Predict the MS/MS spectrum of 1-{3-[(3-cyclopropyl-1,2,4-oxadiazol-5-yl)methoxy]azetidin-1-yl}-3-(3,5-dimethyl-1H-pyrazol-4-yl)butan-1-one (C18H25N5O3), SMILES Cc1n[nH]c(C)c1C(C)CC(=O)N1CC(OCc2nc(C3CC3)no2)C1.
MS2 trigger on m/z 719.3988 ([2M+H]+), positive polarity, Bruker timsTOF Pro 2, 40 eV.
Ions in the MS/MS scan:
# peak_mz,Intensity,ion
360.2034,100.0,C18H26N5O3+
238.1194,4.1,C11H16N3O3+
168.1128,2.4,C8H14N3O+
165.1040,2.8,C9H13N2O+
123.0927,15.7,C7H11N2+
